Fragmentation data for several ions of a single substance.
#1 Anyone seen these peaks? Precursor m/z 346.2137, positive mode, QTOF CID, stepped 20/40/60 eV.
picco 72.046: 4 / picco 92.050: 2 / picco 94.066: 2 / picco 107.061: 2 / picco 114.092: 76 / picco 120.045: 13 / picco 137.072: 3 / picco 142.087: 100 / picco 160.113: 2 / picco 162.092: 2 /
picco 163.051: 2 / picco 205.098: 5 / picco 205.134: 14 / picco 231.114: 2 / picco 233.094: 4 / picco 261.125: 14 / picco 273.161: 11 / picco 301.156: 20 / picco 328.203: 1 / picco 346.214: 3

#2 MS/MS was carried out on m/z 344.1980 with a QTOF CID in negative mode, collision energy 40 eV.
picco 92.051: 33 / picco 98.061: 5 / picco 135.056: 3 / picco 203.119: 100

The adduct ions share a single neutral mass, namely 345.2064 from 346.2137 as [M+H]+; 345.2053 from 344.1980 as [M-H]-.
1. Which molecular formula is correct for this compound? C19H27N3O3
2. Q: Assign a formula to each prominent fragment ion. from the [M+H]+ precursor, 301.156 C17H21N2O3+; 261.125 C14H17N2O3+; 205.134 C12H17N2O+; 142.087 C7H12NO2+; 114.092 C6H12NO+
3. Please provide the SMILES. CCNC(=O)CCCC(=O)Nc1ccc(C(=O)NC2CCCC2)cc1
